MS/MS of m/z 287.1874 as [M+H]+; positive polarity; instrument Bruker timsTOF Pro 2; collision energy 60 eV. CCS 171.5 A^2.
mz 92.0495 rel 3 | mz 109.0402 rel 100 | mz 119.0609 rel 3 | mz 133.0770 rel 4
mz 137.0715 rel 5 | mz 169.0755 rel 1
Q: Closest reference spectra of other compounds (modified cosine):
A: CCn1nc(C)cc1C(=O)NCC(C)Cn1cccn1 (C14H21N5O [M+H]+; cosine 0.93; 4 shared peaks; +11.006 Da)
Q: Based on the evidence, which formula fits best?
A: C16H22N4O
Q: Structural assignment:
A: CCN(C)c1ccccc1NC(=O)c1cc(C)nn1CC
